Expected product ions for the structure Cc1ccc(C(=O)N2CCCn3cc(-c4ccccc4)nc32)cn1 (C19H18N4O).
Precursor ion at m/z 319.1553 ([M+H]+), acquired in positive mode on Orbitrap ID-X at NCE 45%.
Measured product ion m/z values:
**major, above 30% of base peak** 120.0442 [C7H6NO+] 319.1553 [C19H19N4O+]
**moderate, 5-30%** 110.0599 198.1025 [C12H12N3+] 199.1103 [C12H13N3+] 200.1182 [C12H14N3+]
